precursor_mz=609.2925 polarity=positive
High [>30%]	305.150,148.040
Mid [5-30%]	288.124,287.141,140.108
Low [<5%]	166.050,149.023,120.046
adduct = [2M+H]+
formula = C16H20N2O4
name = 3-[1-(3-carbamoylbenzoyl)piperidin-2-yl]propanoic acid
smiles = NC(=O)c1cccc(C(=O)N2CCCCC2CCC(=O)O)c1
instrument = Bruker timsTOF Pro 2
collision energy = stepped 20/40/60 eV
ccs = 228.3
